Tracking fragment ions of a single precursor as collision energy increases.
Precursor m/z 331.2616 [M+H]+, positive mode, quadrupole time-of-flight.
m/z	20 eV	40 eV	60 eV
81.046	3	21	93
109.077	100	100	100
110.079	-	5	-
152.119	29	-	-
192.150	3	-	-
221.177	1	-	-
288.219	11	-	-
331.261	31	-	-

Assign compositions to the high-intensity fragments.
288.219 C16H26N5+; 152.119 C8H14N3+; 109.077 C6H9N2+; 81.046 C4H5N2+
From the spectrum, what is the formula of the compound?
C18H30N6
Write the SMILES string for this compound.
CCn1cc(CN(C)CC2CCCN(C)C2c2ccnn2C)cn1
